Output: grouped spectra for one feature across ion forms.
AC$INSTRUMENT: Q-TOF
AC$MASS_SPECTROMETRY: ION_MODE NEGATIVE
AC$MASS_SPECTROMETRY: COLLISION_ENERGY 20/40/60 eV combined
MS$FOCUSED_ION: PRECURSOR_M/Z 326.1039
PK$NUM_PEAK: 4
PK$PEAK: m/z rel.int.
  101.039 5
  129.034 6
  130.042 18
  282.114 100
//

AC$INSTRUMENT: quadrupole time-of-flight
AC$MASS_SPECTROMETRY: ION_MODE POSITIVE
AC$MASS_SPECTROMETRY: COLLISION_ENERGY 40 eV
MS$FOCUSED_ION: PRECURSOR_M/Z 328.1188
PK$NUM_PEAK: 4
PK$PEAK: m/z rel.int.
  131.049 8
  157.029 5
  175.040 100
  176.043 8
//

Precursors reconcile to 327.1112 from 326.1039 as [M-H]-, 327.1115 from 328.1188 as [M+H]+.
Formula	C18H17NO5
Fragments	from the [M-H]- precursor, 282.114 C17H16NO3-; 130.042 C9H6O-; 129.034 C9H5O-; 101.039 C8H5-
Smiles	O=C(O)c1cc2cc(CN3CCOC(c4ccco4)C3)ccc2o1
